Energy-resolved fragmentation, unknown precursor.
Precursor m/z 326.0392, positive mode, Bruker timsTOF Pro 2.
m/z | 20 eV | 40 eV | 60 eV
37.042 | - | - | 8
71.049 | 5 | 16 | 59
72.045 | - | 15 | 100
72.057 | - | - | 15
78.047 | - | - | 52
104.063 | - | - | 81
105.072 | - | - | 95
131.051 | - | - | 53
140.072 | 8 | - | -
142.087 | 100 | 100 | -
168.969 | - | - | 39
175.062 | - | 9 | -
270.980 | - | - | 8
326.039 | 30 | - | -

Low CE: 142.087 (C7H12NO2+) most intense. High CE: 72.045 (C3H6NO+) most intense.
{"adduct": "[M+H]+", "fragments": "142.087 C7H12NO2+; 131.051 C9H7O+; 105.072 C8H9+; 104.063 C8H8+; 78.047 C6H6+; 72.057 C4H8O+; 72.045 C3H6NO+; 71.049 C4H7O+", "formula": "C14H16BrNO3", "smiles": "O=C(C1CCCO1)N1CCOc2cc(Br)ccc2C1"}
